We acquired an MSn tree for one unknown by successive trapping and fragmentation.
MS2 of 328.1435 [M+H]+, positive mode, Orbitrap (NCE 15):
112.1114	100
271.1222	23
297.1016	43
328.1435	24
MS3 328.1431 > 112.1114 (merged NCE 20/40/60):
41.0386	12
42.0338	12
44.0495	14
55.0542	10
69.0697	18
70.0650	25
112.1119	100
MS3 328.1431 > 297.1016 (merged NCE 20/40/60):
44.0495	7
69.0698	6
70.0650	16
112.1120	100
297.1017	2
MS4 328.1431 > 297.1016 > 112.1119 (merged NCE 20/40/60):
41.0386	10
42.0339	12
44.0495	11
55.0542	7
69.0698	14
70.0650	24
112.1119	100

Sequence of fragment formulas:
C13H22N5O3S+ -(C6H8N4O3S)-> C7H14N+
C13H22N5O3S+ -(CH5N)-> C12H17N4O3S+ -(C5H3N3O3S)-> C7H14N+
Question: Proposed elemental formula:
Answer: C13H21N5O3S
Question: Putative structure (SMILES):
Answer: CNC(=O)NC(=O)CSc1nnc(CN2CCC(C)CC2)o1
